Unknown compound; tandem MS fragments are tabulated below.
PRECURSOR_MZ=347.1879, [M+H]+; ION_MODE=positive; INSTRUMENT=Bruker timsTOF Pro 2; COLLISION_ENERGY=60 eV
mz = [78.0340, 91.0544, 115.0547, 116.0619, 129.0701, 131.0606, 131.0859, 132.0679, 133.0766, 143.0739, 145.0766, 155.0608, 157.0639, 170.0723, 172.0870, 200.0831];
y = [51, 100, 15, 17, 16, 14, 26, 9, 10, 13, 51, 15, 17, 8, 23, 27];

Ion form [M+H]+; neutral M computed as 347.1879 - 1.0073 = 346.1806.
Formula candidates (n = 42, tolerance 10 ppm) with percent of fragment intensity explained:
C18H23FN4O2 +0.3 ppm, 100%
C21H22N4O +3.6 ppm, 100%
C18H26N4OS -6.1 ppm, 100%
C14H19FN10 +8.1 ppm, 100%
The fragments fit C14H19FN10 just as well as C21H22N4O, but the true formula is C21H22N4O (+3.6 ppm, RDBE 13).
Key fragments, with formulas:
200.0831 C11H10N3O+, loss of C10H13N
172.0870 C10H10N3+, loss of C11H13NO
157.0639 C11H9O+, loss of C10H14N4
131.0859 C10H11+, loss of C11H12N4O
129.0701 C10H9+, loss of C11H14N4O
116.0619 C9H8+, loss of C12H15N4O
115.0547 C9H7+, loss of C12H16N4O
91.0544 C7H7+, loss of C14H16N4O; benzyl/tropylium
78.0340 C5H4N+, loss of C16H19N3O
Substructures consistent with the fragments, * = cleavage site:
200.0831 *C(=O)c1cnn(-c2ccccn2)c1CC
172.0870 *c1cnn(-c2ccccn2)c1CC
131.0859 *CCC(C*)c1ccccc1
129.0701 *CCC(C*)c1ccccc1
Spectrum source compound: CCc1c(C(=O)N2CCC(c3ccccc3)C2)cnn1-c1ccccn1, C21H22N4O.
The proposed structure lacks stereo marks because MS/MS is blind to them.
